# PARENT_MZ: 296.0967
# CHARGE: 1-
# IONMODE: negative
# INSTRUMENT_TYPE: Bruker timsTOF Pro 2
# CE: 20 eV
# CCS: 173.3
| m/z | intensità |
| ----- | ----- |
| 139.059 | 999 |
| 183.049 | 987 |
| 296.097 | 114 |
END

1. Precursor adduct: [M-H]-
2. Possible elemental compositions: C14H19NO4S (+1.7 ppm), C12H21F2NOS2 (+2.4 ppm), C10H12F5N5 (+9.1 ppm), C11H23NO4S2 (-9.7 ppm); 32 CHNOPSFCl formulas within 10 ppm
3. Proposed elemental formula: C14H19NO4S
4. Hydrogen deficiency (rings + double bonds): 6
5. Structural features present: carboxylic acid, amide, morpholine, thiophene
6. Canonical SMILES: CCCc1cc(C(=O)N2CCOCC2C(=O)O)sc1C
